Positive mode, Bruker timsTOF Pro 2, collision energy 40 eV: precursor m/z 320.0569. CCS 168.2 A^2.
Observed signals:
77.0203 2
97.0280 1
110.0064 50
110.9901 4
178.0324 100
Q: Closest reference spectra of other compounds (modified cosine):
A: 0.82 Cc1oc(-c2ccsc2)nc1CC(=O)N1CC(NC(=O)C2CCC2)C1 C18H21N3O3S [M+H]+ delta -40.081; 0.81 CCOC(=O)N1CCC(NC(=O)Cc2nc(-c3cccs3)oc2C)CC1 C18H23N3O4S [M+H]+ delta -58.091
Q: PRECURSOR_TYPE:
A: [M+H]+
Q: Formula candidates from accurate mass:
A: C13H12F3NO3S (+2.0 ppm), C12H11F2NO7 (-2.3 ppm), C10H16F3NO3S2 (-8.6 ppm), C8H15FNO9P (+8.7 ppm); 71 CHNOPSFCl formulas within 10 ppm
Q: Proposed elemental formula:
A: C13H12F3NO3S
Q: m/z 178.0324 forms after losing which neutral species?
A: C4H5F3O2
Q: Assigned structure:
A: C(COC(=O)Cc1nc(-c2cccs2)oc1C)C(F)(F)F
